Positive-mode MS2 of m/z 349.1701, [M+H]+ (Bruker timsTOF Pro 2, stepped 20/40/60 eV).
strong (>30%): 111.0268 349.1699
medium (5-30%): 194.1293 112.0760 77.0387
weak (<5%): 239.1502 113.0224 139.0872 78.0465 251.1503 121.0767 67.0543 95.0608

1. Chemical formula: C17H24N4O2S
2. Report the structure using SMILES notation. Cc1cnn(CC2CN(CC(=O)NCc3ccc(C)s3)CCO2)c1
